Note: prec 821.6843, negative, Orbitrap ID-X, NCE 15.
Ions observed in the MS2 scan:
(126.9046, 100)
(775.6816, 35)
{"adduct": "[M+HCOO]-", "neutral_mass": "776.6867", "formula": "C15H11I4NO4", "precursor_ion": "C16H12I4NO6-", "fragments": "775.6816 C15H10I4NO4-, 126.9046 I-", "class": "Organic acids and derivatives > Carboxylic acids and derivatives > Amino acids, peptides, and analogues", "smiles": "NC(Cc1cc(I)c(Oc2cc(I)c(O)c(I)c2)c(I)c1)C(=O)O", "name": "D-Thyroxine", "reported_from": "Homo sapiens"}
